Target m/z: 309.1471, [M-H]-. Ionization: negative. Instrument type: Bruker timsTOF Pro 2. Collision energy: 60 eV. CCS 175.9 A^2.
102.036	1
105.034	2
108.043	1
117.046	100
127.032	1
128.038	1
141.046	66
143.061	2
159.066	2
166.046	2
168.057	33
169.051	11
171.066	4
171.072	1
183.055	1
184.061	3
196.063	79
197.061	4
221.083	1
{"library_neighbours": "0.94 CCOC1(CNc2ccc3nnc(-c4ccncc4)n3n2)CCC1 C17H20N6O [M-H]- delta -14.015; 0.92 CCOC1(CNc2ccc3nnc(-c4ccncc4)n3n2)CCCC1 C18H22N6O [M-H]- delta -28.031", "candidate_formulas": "C16H18N6O (+0.5 ppm), C15H22F4O2 (-3.9 ppm), C10H23ClN6O3 (+7.6 ppm); 30 CHNOPSFCl formulas within 10 ppm", "formula": "C16H18N6O", "smiles": "C1(CNc2ccc3nnc(-c4ccncc4)n3n2)CC(C)CO1"}
